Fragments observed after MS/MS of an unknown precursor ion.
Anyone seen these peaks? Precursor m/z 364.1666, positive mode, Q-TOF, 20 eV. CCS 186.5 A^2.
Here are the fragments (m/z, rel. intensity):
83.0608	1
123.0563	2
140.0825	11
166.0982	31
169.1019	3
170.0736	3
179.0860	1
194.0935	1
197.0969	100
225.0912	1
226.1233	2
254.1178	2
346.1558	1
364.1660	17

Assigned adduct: [M+H]+. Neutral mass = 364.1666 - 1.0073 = 363.1593 Da.
Elemental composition C21H21N3O3 (+2.8 ppm, RDBE 13), picked from 68 formulas within 10 ppm.
Top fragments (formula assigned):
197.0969 C14H13O+, loss of C7H9N3O2
169.1019 C13H13+, loss of C8H9N3O3
166.0982 C8H12N3O+, loss of C13H10O2
140.0825 C6H10N3O+, loss of C15H12O2
Proposed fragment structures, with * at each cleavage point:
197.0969 *C(C)Oc1ccc(-c2ccccc2)cc1
140.0825 *NCc1nc(C2CC2)no1
Compound: CC(Oc1ccc(-c2ccccc2)cc1)C(=O)NCc1nc(C2CC2)no1; Formula: C21H21N3O3
